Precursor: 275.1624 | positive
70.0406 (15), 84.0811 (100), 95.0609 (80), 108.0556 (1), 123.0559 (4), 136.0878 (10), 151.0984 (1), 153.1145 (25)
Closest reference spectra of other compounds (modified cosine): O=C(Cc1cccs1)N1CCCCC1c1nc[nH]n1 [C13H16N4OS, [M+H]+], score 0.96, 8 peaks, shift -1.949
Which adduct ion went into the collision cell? [M+H]+
Write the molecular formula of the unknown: C13H18N6O
What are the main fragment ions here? 153.1145 C7H13N4+; 136.0878 C7H10N3+; 123.0559 C6H7N2O+; 95.0609 C5H7N2+; 84.0811 C5H10N+; 70.0406 C2H4N3+
Characteristic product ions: 84.0811 = tetrahydropyridinium (piperidine type)
Proposed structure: Cn1cc(CC(=O)N2CCCCC2c2nc[nH]n2)cn1
MS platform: Bruker timsTOF Pro 2
Collision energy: 40 eV
